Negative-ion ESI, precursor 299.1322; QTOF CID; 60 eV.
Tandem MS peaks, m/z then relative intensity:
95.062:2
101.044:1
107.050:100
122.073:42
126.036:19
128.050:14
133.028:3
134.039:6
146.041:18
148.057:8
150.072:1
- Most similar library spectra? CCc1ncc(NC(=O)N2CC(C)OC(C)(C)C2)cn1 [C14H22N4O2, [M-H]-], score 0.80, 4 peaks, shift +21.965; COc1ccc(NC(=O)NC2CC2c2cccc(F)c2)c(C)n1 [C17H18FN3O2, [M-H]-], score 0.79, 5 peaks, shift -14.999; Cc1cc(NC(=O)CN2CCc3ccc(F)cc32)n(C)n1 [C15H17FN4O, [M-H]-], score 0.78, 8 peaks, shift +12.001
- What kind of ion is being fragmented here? [M-H]-
- Which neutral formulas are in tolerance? C13H18F2N4O2 (-1.0 ppm), C16H17FN4O (+2.8 ppm), C10H19F3N4O3 (-4.8 ppm), C15H21FO5 (+7.2 ppm), C11H24O9 (-8.5 ppm); 32 CHNOPSFCl formulas within 10 ppm
- Neutral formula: C16H17FN4O
- For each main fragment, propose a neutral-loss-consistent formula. 148.057 C9H7FN-, 146.041 C9H5FN-, 128.050 C9H6N-
- Precursor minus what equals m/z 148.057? C7H9N3O
- Annotation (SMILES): CCc1ncc(NC(=O)N2CCc3ccc(F)cc3C2)cn1
